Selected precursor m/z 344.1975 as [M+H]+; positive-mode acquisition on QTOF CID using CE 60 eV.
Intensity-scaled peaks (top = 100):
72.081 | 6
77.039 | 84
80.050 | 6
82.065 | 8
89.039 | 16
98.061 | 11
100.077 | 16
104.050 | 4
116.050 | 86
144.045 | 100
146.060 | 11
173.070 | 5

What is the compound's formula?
C19H25N3O3
Canonical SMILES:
CC(C)CN1CCOC(CNC(=O)c2cc(-c3ccccc3)no2)C1
